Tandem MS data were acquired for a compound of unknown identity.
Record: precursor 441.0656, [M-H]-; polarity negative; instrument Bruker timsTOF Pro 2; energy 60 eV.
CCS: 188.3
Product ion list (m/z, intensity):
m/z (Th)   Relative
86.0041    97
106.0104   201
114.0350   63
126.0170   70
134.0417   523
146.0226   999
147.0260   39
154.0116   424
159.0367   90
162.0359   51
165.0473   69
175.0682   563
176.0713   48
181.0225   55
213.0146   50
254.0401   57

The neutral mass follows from [M-H]- as 441.0656 + 1.0073 = 442.0729 Da.
Elemental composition C18H14F4N4O3S (+1.4 ppm, RDBE 12), picked from 360 formulas within 10 ppm.
Consistent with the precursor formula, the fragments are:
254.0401 C10H9FN3O2S-, loss of C8H4F3NO
181.0225 C8H3F2N2O-, loss of C10H10F2N2O2S
175.0682 C10H8FN2-, loss of C8H5F3N2O3S
165.0473 C8H6FN2O-, loss of C10H7F3N2O2S
159.0367 C9H4FN2-, loss of C9H9F3N2O3S
146.0226 C6H3F3N-, loss of C12H10FN3O3S
106.0104 C6HFN-, loss of C12H12F3N3O3S
Verdict: 2-[1-(4-fluorophenyl)-5-methyl-1H-pyrazole-4-sulfonamido]-N-(2,3,4-trifluorophenyl)acetamide, formula C18H14F4N4O3S, SMILES Cc1c(S(=O)(=O)NCC(=O)Nc2ccc(F)c(F)c2F)cnn1-c1ccc(F)cc1.
